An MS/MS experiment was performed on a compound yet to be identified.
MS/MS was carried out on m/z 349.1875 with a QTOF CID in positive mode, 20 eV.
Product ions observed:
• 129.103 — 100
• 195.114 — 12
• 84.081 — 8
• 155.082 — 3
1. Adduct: [M+H]+
2. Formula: C17H24N4O4
3. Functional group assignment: amide; lactam; urea; benzene ring
4. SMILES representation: CC(=O)Nc1cccc(OCCNC(=O)NC2CCCCNC2=O)c1
